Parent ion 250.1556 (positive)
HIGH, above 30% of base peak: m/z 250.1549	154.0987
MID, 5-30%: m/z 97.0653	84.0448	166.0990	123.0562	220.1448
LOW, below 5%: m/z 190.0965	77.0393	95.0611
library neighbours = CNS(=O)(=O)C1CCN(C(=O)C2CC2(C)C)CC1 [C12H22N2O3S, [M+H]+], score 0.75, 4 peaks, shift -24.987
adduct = [M+H-H2O]+
neutral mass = 267.1583
formula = C13H21N3O3
neutral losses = CH2O (formaldehyde) to 220.1448
groups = alcohol; methoxy; pyrimidine
smiles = COc1cc(C)nc(N(C)CC2(O)CCOCC2)n1
instrument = Bruker timsTOF Pro 2
collision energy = stepped 20/40/60 eV
ccs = 153.8
